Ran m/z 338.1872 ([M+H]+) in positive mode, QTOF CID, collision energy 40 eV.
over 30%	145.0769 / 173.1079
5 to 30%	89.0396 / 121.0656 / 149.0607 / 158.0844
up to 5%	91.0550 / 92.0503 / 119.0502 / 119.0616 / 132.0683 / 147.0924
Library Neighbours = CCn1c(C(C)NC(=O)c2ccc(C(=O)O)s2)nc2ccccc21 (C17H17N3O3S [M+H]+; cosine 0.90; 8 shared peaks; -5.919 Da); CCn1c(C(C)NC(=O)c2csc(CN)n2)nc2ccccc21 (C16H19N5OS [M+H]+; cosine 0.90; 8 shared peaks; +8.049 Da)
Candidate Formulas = C13H23N9S (+0.6 ppm), C18H28NO3P (-2.2 ppm), C20H23N3O2 (+2.7 ppm), C15H24ClN7 (+5.2 ppm); 30 CHNOPSFCl formulas within 10 ppm
Formula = C20H23N3O2
Smiles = c1ccc2nc(C(C)NC(=O)c3cccc(COC)c3)n(CC)c2c1
